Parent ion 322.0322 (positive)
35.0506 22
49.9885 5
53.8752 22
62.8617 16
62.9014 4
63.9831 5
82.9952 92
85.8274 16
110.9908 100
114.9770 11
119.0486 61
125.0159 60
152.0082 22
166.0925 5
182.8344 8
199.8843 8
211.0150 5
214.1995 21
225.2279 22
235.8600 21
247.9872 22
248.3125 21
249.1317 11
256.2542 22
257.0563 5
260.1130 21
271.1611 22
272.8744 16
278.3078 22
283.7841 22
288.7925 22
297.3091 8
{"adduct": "[M+H]+", "candidate_formulas": "C9H14ClF2NO5S (0.0 ppm), C13H11N3O3S2 (+2.3 ppm), C12H7F4NO5 (-3.5 ppm), C11H8N5O5P (-4.3 ppm), C11H10F3N3OS2 (+9.9 ppm); 85 CHNOPSFCl formulas within 10 ppm", "formula": "C13H11N3O3S2", "precursor_ion": "C13H12N3O3S2+", "groups": "aniline nitrogen; sulfonamide; benzene ring; thiophene", "smiles": "CS(=O)(=O)Nc1cccc(-c2noc(-c3ccsc3)n2)c1", "instrument": "Bruker timsTOF Pro 2", "collision_energy": "60 eV", "ccs": "236.0"}
